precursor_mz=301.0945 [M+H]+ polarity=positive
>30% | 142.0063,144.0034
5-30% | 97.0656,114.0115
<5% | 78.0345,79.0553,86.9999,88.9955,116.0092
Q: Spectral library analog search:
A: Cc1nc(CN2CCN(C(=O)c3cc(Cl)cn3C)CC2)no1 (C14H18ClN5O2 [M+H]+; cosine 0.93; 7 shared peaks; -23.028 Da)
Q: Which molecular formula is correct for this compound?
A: C13H17ClN2O4
Q: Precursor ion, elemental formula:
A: C13H18ClN2O4+
Q: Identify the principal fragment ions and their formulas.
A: 142.0063 C6H5ClNO+; 114.0115 C5H5ClN+; 97.0656 C6H9O+
Q: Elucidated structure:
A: Cn1cc(Cl)cc1C(=O)NCC1(C(=O)O)CCOCC1
Q: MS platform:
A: Bruker timsTOF Pro 2
Q: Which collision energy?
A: 40 eV
Q: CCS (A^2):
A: 167.6
